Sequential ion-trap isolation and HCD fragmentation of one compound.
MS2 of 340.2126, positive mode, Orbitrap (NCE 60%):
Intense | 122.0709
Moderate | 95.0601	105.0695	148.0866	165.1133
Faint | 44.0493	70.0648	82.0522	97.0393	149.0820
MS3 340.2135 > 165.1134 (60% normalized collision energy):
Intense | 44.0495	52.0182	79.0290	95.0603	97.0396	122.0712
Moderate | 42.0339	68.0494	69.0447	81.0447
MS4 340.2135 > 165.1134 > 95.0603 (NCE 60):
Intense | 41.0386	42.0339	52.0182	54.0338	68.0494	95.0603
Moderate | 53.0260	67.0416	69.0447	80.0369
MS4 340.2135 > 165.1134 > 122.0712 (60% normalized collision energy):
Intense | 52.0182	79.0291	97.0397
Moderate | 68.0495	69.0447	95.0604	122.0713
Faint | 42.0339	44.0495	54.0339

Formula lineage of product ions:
C19H26N5O+ -(C11H13NO)-> C8H13N4+ -(C3H6N2)-> C5H7N2+
C19H26N5O+ -(C11H13NO)-> C8H13N4+ -(C2H5N)-> C6H8N3+
Question: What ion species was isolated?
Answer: [M+H]+
Question: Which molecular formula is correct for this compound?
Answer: C19H25N5O
Question: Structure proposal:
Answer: Cc1ccccc1CC(C)NC(=O)N1CCN(c2cnccn2)CC1
